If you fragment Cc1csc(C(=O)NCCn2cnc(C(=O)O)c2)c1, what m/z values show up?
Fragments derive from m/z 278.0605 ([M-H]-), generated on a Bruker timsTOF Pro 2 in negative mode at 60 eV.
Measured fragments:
* 67.0313/1.00 (C3H3N2-)
* 97.0121/0.71 (C5H5S-)
* 111.0199/0.24 (C4H3N2O2-)
